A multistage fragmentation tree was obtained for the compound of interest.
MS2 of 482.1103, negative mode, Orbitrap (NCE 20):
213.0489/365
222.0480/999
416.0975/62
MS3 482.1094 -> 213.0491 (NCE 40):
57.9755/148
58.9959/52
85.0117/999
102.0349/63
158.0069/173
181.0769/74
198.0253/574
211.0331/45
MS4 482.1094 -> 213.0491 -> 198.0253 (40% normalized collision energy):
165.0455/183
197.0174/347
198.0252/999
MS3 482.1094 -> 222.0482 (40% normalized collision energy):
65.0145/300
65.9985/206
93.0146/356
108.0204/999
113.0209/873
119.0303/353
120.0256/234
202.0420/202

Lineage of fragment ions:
C23H18F2N5O3S- -(C11H9F2N3O3)-> C12H9N2S- -(CH3)-> C11H6N2S-
C23H18F2N5O3S- -(C13H12N2O2S)-> C10H6F2N3O-
Adduct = [M+HCOO]-
Formula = C22H17F2N5OS
Class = Benzenoids > Benzene and substituted derivatives > Phenylpropanes
Smiles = c1(F)cc(F)ccc1C(O)(Cn1cncn1)C(C)c1nc(-c2ccc(C#N)cc2)cs1
Name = Ravuconazole
